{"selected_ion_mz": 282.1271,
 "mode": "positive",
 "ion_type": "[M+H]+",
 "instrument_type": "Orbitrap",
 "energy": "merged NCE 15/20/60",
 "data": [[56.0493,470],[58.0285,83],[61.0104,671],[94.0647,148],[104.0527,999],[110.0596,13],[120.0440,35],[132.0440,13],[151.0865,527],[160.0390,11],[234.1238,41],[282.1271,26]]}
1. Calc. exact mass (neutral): 281.1198
2. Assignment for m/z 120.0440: C7H6NO+
3. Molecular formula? C13H19N3O2S
4. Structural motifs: amide; primary amine; thioether; benzene ring
5. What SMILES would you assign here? CNC(=O)c1cccc(NC(=O)C(N)CCSC)c1
